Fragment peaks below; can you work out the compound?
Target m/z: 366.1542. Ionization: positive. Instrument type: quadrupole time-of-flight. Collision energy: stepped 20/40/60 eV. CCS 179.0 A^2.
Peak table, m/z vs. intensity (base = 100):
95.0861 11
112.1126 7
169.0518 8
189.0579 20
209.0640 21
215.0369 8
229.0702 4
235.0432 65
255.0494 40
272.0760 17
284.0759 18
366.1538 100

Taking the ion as [M+H]+, the neutral mass is 366.1542 - 1.0073 = 365.1469 Da.
Q: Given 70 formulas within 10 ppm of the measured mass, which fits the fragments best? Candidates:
C19H22ClF2N3 -0.3 ppm, 100%
C16H25F2NO4S -0.9 ppm, 100%
C17H18F3N5O +1.6 ppm, 100%
C11H20FN7O6 +2.8 ppm, 96%
C20H17F2N5 +4.7 ppm, 100%
Fragment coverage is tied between C17H18F3N5O and C20H17F2N5; the assignment is C17H18F3N5O (+1.6 ppm, RDBE 10).
Assigned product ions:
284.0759 C11H9F3N5O+, loss of C6H10
272.0760 C10H9F3N5O+, loss of C7H10
255.0494 C10H6F3N4O+, loss of C7H13N
235.0432 C10H5F2N4O+, loss of C7H14FN
215.0369 C10H4FN4O+, loss of C7H15F2N
112.1126 C7H14N+, loss of C10H5F3N4O
95.0861 C7H11+, loss of C10H8F3N5O
Bond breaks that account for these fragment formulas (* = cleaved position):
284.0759 *CN(*)C(=O)Nc1ccn(-c2ncccc2C(F)(F)F)n1
272.0760 *N(*)C(=O)Nc1ccn(-c2ncccc2C(F)(F)F)n1
255.0494 *C(=O)Nc1ccn(-c2ncccc2C(F)(F)F)n1
112.1126 *N1CCCC1C1CC1
With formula C17H18F3N5O, the structure that explains the spectrum is O=C(Nc1ccn(-c2ncccc2C(F)(F)F)n1)N1CCCC1C1CC1.
Configuration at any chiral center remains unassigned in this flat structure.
